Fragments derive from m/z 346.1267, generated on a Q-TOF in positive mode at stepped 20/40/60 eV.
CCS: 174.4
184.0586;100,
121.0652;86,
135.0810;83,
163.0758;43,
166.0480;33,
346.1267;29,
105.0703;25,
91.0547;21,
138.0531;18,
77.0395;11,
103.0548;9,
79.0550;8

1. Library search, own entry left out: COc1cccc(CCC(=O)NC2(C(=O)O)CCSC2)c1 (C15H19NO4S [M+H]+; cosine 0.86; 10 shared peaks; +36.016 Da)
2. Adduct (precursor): [M+H]+
3. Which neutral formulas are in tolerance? C16H18F3NO4 (+1.8 ppm), C11H19N7O4S (-7.2 ppm), C14H17F6NO2 (+8.9 ppm), C14H26ClF2NS2 (+9.0 ppm); 68 CHNOPSFCl formulas within 10 ppm
4. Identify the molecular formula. C16H18F3NO4
5. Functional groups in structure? carboxylic acid, amide, methoxy, benzene ring, pyrrolidine, trifluoromethyl
6. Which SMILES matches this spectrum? COc1cccc(CCC(=O)N2CC(C(=O)O)C(C(F)(F)F)C2)c1
